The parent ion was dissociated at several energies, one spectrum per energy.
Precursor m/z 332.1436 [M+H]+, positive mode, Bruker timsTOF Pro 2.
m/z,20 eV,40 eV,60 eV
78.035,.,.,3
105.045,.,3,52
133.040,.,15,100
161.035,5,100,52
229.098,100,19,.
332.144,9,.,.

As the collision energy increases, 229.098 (C13H13N2O2+) gives way to 133.040 (C7H5N2O+) as the dominant ion.
Suggest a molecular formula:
C17H21N3O2S
Connectivity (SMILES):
O=C(c1ccc2c(c1)[nH]c(=O)n2C1CCCC1)N1CCSCC1
Title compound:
1-cyclopentyl-5-(thiomorpholine-4-carbonyl)-2,3-dihydro-1H-1,3-benzodiazol-2-one
